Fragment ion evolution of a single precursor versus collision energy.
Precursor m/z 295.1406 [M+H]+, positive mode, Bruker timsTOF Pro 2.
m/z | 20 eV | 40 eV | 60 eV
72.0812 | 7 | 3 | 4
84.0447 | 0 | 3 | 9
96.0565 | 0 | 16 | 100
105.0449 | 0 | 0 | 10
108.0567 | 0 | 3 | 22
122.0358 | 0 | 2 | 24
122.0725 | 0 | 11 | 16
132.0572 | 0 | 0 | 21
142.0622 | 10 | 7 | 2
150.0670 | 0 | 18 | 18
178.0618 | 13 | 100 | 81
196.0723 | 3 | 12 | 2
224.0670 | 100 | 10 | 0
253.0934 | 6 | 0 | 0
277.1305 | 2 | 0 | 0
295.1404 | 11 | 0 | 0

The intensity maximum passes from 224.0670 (C9H10N3O4+) at low energy to 96.0565 (C4H6N3+) at high energy.
formula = C13H18N4O4
smiles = CC(C)N1CC(C(=O)Nc2ccn(CC(=O)O)n2)CC1=O
